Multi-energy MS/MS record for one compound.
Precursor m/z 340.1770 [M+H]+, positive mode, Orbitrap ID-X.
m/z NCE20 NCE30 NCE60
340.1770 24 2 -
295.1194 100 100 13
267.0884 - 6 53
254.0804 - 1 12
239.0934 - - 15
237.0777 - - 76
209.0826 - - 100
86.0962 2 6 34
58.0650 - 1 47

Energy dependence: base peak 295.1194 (C16H15N4O2+) at low CE -> 209.0826 (C12H9N4+) at high CE.
FRAGMENTS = 295.1194 C16H15N4O2+; 267.0884 C14H11N4O2+; 254.0804 C13H10N4O2+; 239.0934 C13H11N4O+; 237.0777 C13H9N4O+; 209.0826 C12H9N4+; 86.0962 C5H12N+; 58.0650 C3H8N+
FORMULA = C18H21N5O2
SMILES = CN(C)CCCNc1ccn2ncc(-c3ccc4c(c3)OCO4)c2n1
NAME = RET-IN-3
